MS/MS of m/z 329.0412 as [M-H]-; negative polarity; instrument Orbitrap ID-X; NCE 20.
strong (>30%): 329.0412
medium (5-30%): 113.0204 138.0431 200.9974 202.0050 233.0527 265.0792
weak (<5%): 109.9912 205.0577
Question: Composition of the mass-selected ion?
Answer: C13H11F2N2O4S-
Question: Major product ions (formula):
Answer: 265.0792 C13H11F2N2O2-, 233.0527 C12H7F2N2O-, 205.0577 C11H7F2N2-, 202.0050 C6H6N2O4S-, 200.9974 C6H5N2O4S-, 138.0431 C6H6N2O2-, 113.0204 C6H3F2-
Question: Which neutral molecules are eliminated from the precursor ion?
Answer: O2S (sulfur dioxide) to 265.0792
Question: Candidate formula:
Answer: C13H12F2N2O4S
Question: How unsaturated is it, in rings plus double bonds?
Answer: 8
Question: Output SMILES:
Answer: COC(=O)C1=CN(Cc2cc(F)cc(F)c2)S(=O)(=O)N=C1C
